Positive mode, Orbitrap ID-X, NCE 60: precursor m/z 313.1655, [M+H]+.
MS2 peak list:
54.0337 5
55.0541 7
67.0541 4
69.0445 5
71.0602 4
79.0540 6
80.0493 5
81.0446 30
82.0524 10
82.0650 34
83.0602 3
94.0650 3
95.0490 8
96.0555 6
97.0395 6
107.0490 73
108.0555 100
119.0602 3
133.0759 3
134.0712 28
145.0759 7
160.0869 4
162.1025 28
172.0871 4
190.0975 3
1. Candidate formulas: C17H20N4O2 (-1.3 ppm), C16H24O6 (+3.0 ppm), C14H29FO2S2 (-3.4 ppm), C10H17FN10O (+3.7 ppm), C14H21FN4O3 (-5.0 ppm); 17 CHNOPSFCl formulas within 5 ppm
2. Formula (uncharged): C17H20N4O2
3. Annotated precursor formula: C17H21N4O2+
4. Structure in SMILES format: O=C(NCc1cccc(O)c1)C1CCN(c2cnccn2)CC1
